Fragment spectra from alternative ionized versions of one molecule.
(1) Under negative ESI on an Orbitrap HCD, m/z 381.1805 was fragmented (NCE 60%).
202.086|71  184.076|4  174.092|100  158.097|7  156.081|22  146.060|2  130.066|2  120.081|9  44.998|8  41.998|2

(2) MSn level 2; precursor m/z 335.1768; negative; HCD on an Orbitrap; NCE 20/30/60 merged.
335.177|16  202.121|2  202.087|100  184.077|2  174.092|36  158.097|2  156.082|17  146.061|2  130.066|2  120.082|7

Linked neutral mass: 336.1823 from 381.1805 as [M+HCOO]-; 336.1841 from 335.1768 as [M-H]-
Formula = C21H24N2O2
Fragments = from the [M-H]- precursor, 202.087 C12H12NO2-, 174.092 C11H12NO-, 156.082 C11H10N-, 120.082 C8H10N-
Name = N,1-bis(2,4-dimethylphenyl)-5-oxopyrrolidine-3-carboxamide
Smiles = Cc1ccc(NC(=O)C2CC(=O)N(c3ccc(C)cc3C)C2)c(C)c1
